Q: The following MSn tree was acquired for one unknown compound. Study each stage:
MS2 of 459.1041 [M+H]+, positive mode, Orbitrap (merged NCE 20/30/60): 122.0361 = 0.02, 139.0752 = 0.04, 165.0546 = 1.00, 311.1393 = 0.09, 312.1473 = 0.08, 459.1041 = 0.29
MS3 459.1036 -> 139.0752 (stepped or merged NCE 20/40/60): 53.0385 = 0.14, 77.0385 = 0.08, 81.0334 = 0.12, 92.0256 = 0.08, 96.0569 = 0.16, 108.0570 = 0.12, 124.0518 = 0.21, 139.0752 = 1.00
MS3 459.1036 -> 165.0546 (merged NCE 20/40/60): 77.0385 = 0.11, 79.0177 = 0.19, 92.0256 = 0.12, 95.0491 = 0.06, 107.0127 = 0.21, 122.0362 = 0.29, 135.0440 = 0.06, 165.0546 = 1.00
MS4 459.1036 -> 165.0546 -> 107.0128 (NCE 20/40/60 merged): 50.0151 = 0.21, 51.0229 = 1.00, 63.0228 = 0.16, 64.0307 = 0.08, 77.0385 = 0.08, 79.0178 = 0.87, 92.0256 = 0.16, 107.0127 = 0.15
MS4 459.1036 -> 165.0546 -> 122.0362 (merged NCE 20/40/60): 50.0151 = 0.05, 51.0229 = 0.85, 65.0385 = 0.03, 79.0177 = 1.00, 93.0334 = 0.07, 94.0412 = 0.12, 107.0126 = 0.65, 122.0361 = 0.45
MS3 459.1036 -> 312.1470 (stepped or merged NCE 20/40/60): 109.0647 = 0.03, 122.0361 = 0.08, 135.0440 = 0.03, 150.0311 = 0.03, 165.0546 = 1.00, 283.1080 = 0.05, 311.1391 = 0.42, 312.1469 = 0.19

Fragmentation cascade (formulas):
C22H23N2O5S2+ -(C14H12N2O3S2)-> C8H11O2+
C22H23N2O5S2+ -(C13H14N2O2S2)-> C9H9O3+ -(C3H6O)-> C6H3O2+
C22H23N2O5S2+ -(C13H14N2O2S2)-> C9H9O3+ -(C2H3O)-> C7H6O2+
C22H23N2O5S2+ -(C4H3O2S2)-> C18H20N2O3+
formula	C22H22N2O5S2
smiles	COc1ccc(C(=O)Nc2ccc3c(c2)N(S(=O)(=O)c2cccs2)CCC3)c(OC)c1
